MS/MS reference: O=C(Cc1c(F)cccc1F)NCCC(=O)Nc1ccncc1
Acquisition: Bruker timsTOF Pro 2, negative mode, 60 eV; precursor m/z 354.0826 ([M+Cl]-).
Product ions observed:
93.045	999
102.033	61
107.030	108
127.033	56
127.037	155
127.040	75
130.030	116
135.054	80
150.031	67
150.036	364
164.083	83
Ion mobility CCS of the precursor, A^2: 250.0
